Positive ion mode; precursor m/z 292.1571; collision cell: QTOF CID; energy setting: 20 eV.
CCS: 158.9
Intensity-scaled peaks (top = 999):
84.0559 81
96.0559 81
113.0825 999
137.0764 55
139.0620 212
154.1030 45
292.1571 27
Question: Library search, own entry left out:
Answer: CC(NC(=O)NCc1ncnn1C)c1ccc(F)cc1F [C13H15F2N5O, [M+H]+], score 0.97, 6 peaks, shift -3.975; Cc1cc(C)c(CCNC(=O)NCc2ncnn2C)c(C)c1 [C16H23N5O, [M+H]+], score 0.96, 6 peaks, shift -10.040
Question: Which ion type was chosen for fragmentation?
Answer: [M+H]+
Question: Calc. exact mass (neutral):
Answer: 291.1495
Question: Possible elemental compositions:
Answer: C14H18FN5O (+1.0 ppm), C14H26FNS2 (+2.6 ppm), C9H18F5N5 (+5.5 ppm); 16 CHNOPSFCl formulas within 10 ppm
Question: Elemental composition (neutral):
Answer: C14H18FN5O
Question: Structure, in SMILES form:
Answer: Cc1cc(F)ccc1CCNC(=O)NCc1ncnn1C
